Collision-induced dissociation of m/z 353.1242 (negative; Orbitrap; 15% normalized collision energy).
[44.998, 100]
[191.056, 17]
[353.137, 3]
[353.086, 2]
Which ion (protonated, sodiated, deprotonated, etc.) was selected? [M+HCOO]-
Assigned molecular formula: C16H20O6
Composition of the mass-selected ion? C17H21O8-
What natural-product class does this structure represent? Terpenoids > Sesquiterpenoids
Resolved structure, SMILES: C=CC12COC(=O)C(=C)C1C(O)C(C(=C)C(=O)OC)C(O)C2
What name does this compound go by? 12-Methoxyvernolepin
Occurrence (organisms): Baccharoides lasiopus
